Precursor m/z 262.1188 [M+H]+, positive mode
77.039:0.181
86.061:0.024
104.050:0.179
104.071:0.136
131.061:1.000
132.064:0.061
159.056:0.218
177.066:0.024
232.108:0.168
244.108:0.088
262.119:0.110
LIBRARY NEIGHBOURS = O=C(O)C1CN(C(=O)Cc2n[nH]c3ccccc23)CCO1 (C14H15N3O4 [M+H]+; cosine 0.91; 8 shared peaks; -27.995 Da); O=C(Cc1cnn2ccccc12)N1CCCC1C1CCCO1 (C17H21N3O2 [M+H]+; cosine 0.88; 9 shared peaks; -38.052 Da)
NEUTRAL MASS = 261.1113
FORMULA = C13H15N3O3
GROUPS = amide, benzene ring, pyrazole
SMILES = c12ccccc1[nH]nc2CC(=O)NCC1COCO1
INSTRUMENT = Bruker timsTOF Pro 2
COLLISION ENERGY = stepped 20/40/60 eV
CCS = 161.9
